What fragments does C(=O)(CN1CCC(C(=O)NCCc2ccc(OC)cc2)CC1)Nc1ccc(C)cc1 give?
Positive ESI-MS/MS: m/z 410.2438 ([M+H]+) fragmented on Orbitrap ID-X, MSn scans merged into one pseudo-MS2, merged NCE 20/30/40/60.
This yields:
67.0541 (5) (C5H7+)
79.0541 (7) (C6H7+)
91.0542 (7) (C7H7+)
95.0491 (5) (C6H7O+)
95.0728 (22) (C6H9N+)
96.0806 (39) (C6H10N+)
103.0542 (6) (C8H7+)
105.0698 (20) (C8H9+)
120.0806 (11) (C8H10N+)
124.0755 (59) (C7H10NO+)
126.0911 (25) (C7H12NO+)
135.0803 (44) (C9H11O+)
231.1493 (7) (C14H19N2O+)
259.1442 (72) (C15H19N2O2+)
275.1756 (100) (C16H23N2O2+)
410.2434 (72) (C24H32N3O3+)
